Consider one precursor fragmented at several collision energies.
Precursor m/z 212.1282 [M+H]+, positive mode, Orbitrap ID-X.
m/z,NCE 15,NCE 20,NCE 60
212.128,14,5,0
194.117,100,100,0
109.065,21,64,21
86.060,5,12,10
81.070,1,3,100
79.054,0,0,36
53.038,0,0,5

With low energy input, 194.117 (C11H16NO2+) is the prominent product ion; with high energy input, 81.070 (C6H9+) is.
Question: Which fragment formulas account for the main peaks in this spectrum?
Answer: 194.117 C11H16NO2+; 109.065 C7H9O+; 86.060 C4H8NO+; 81.070 C6H9+; 79.054 C6H7+
Question: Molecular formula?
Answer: C11H17NO3
Question: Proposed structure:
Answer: O=C(O)C1CCCCC1N1CCCC1=O
